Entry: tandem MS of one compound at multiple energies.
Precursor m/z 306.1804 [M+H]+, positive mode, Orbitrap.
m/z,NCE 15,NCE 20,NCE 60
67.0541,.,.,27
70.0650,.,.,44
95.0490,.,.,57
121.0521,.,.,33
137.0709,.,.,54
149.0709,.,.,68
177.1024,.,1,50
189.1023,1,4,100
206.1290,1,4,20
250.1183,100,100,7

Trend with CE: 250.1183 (C12H16N3O3+) dominant early, 189.1023 (C11H13N2O+) dominant late.
Major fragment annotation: 250.1183 C12H16N3O3+; 206.1290 C11H16N3O+; 189.1023 C11H13N2O+; 177.1024 C10H13N2O+; 149.0709 C8H9N2O+; 137.0709 C7H9N2O+; 121.0521 C7H7NO+; 70.0650 C4H8N+. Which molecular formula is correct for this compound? C16H23N3O3. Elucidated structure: CC(C)(C)OC(=O)N1CC(Cn2nc(C3CC3)ccc2=O)C1.
